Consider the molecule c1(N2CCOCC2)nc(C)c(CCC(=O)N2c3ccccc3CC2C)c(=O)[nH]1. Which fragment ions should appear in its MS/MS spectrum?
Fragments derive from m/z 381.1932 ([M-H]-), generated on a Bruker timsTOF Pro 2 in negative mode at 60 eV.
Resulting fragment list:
strong (above 30% of base peak):
132.0824 [C9H10N-]; 116.0509 [C8H6N-]; 130.0664 [C9H8N-]
medium (5-30%):
176.0821 [C9H10N3O-]; 188.0832 [C10H10N3O-]; 162.0673 [C8H8N3O-]; 206.0924 [C10H12N3O2-]; 150.0686 [C7H8N3O-]
Ion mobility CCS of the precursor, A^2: 196.6
